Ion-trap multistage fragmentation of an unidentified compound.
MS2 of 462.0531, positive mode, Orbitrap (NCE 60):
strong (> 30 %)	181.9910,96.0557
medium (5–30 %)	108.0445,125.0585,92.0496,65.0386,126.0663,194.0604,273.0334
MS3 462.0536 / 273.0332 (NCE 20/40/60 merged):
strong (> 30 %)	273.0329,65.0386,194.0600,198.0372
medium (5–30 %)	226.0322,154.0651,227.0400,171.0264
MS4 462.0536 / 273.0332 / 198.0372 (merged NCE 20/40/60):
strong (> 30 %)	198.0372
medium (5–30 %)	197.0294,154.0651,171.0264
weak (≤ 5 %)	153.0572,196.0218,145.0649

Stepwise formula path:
C18H16N5O6S2+, minus C5H7N3O3S gives C13H9N2O3S+, minus CHNO3 gives C12H8NS+
Q: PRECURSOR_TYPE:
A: [M+H]+
Q: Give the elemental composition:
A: C18H15N5O6S2
Q: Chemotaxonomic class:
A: Benzene and substituted derivatives / Benzenesulfonamides
Q: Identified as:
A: Necrosulfonamide
Q: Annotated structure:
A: COc1nccnc1NS(=O)(=O)c1ccc(NC(=O)C=Cc2ccc([N+](=O)[O-])s2)cc1
